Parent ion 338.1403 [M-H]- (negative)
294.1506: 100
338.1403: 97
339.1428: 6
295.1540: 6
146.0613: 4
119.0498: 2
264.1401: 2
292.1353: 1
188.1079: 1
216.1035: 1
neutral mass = 339.1471
formula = C20H21NO4
fragments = 294.1506 C19H20NO2-, 146.0613 C9H8NO-
smiles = COc1cccc(C2CCN(C(=O)c3ccc(C(=O)O)cc3)CC2)c1
name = 4-[4-(3-methoxyphenyl)piperidine-1-carbonyl]benzoic acid
instrument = Bruker timsTOF Pro 2
collision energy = 20/40/60 eV combined
ccs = 200.9
